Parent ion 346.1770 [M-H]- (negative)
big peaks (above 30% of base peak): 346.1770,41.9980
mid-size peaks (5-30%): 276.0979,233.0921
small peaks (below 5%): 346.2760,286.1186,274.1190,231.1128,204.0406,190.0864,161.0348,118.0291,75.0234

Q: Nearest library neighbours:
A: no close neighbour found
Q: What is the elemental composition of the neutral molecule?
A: C18H25N3O4
Q: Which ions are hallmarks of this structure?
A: 41.9980 = cyanate
Q: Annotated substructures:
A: amide, methoxy, benzene ring, pyrimidine
Q: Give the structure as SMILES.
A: CCCCCn1c(=O)[nH]c2cc(C(=O)NCCCOC)ccc2c1=O
Q: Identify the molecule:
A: N-(3-methoxypropyl)-2,4-dioxo-3-pentyl-1,2,3,4-tetrahydroquinazoline-7-carboxamide
Q: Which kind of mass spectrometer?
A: Orbitrap ID-X
Q: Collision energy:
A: stepped or merged NCE 20/60
